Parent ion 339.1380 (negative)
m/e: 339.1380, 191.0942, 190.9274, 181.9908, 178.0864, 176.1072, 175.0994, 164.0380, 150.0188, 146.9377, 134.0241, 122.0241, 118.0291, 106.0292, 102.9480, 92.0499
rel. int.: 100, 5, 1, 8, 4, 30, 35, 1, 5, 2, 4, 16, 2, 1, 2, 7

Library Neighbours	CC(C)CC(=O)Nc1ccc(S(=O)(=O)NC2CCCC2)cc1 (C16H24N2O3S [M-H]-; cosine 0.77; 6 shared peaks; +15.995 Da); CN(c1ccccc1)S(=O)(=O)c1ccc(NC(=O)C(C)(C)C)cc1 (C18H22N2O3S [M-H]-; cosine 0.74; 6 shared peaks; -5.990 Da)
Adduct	[M-H]-
Neutral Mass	340.1457
Formula	C16H24N2O4S
Fragments	181.9908 C7H4NO3S-; 176.1072 C11H14NO-; 175.0994 C11H13NO-; 92.0499 C6H6N-
Rdbe	6
Groups	amide, sulfonamide, benzene ring
Smiles	CC(C)(C)C(=O)Nc1ccc(S(=O)(=O)NCC2CCCO2)cc1
Instrument	Orbitrap ID-X
Collision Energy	merged NCE 20/60
